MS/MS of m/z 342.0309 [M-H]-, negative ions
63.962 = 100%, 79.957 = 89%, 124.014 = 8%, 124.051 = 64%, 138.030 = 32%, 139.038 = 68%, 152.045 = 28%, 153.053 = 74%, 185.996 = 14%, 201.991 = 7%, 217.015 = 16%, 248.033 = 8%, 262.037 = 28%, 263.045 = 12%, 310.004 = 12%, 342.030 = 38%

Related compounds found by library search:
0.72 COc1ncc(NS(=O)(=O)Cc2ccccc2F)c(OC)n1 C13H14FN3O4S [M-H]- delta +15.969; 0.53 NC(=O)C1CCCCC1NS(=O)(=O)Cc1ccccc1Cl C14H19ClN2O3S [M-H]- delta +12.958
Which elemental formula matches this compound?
C13H14ClN3O4S
Which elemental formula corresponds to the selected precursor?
C13H13ClN3O4S-
Annotate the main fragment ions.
310.004 C12H9ClN3O3S-, 153.053 C6H7N3O2-, 152.045 C6H6N3O2-, 139.038 C5H5N3O2-, 138.030 C5H4N3O2-, 124.051 C5H6N3O-, 79.957 O3S-, 63.962 O2S-
Which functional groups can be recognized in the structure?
methoxy; sulfonamide; benzene ring; pyrimidine; aryl chloride
Elucidated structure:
COc1ncc(NS(=O)(=O)Cc2cccc(Cl)c2)c(OC)n1
Which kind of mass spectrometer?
Orbitrap ID-X
Collision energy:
30% (normalized)
